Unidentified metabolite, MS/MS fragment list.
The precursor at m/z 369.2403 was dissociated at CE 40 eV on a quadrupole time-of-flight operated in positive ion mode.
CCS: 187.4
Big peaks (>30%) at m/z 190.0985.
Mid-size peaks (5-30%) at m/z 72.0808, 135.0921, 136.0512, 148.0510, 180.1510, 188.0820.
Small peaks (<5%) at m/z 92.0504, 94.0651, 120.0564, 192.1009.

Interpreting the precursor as [M+H]+ gives M = 369.2403 - 1.0073, i.e. 368.2330 Da.
Accurate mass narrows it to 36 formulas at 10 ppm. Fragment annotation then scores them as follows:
C20H28N6O +1.5 ppm, 100%
C17H29FN6O2 -1.6 ppm, 96%
C18H33N4O2P -3.0 ppm, 96%
C19H32N2O5 +5.2 ppm, 96%
Selected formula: C20H28N6O (error +1.5 ppm, RDBE 10).
Key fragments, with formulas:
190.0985 C10H12N3O+, loss of C10H17N3
148.0510 C7H6N3O+, loss of C13H23N3
136.0512 C6H6N3O+, loss of C14H23N3
135.0921 C8H11N2+, loss of C12H18N4O
72.0808 C4H10N+, loss of C16H19N5O
Candidate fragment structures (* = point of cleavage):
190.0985 *C(=O)Nc1cccnc1N1CCCC1
148.0510 *NC(=O)N(*)Cc1cccnc1
135.0921 *CCN(*)Cc1cccnc1
72.0808 *CCN(C)C
Structure: c1cncc(CN(CCN(C)C)C(=O)Nc2cccnc2N2CCCC2)c1 (C20H28N6O).
